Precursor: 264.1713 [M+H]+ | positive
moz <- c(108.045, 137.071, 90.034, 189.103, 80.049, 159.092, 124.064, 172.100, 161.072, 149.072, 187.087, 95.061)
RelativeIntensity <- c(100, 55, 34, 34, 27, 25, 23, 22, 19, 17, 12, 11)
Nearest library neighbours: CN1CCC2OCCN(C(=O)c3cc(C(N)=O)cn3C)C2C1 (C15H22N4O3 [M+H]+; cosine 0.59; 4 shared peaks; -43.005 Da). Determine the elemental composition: C14H21N3O2. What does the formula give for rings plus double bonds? 6. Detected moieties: amide; alcohol; pyridine; piperidine. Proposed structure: CNC(=O)CC1CCN(c2cc(CO)ccn2)CC1. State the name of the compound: 2-{1-[4-(hydroxymethyl)pyridin-2-yl]piperidin-4-yl}-N-methylacetamide. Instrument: Bruker timsTOF Pro 2. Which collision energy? 60 eV. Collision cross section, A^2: 163.1.
